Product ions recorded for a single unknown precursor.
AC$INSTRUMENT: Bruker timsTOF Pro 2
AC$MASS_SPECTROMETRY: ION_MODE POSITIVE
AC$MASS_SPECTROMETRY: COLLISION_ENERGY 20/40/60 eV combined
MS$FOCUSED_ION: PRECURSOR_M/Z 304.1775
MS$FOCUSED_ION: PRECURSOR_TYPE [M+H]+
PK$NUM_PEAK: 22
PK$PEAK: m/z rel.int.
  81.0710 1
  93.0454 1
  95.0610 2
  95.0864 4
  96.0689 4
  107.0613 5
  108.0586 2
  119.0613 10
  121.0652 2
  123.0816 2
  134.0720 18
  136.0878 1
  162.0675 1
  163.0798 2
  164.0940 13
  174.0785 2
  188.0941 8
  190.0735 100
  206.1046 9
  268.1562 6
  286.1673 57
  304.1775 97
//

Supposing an [M+H]+ ion, M works out to 304.1775 - 1.0073 = 303.1702 Da.
At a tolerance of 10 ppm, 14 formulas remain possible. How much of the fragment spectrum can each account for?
C7H23ClFN9O +1.4 ppm, 66%
C15H21N5O2 +2.3 ppm, 96%
C13H26N3O3P -3.1 ppm, 76%
C15H29NOS2 +3.8 ppm, 69%
C10H22ClN9 +5.1 ppm, 52%
Consensus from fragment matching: C15H21N5O2 (+2.3 ppm error, RDBE 8).
Explaining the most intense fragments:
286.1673 C15H20N5O+, loss of water (H2O)
268.1562 C15H18N5+, loss of two waters (H4O2)
206.1046 C9H12N5O+, loss of C6H10O
190.0735 C8H8N5O+, loss of C7H14O
188.0941 C9H10N5+, loss of C6H12O2
164.0940 C7H10N5+, loss of C8H12O2
134.0720 C7H8N3+, loss of C8H14N2O2
95.0864 C7H11+, loss of C8H11N5O2
Interpreted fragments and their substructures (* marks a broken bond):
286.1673 *C1(CC(=O)Nc2cc(-c3nccn3C)n[nH]2)CCCCC1
206.1046 *CC(=O)Nc1cc(-c2nccn2C)n[nH]1
190.0735 *C(=O)Nc1cc(-c2nccn2C)n[nH]1
164.0940 *Nc1cc(-c2nccn2C)n[nH]1
It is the C15H21N5O2 compound drawn as C(=O)(CC1(O)CCCCC1)Nc1cc(-c2nccn2C)n[nH]1.
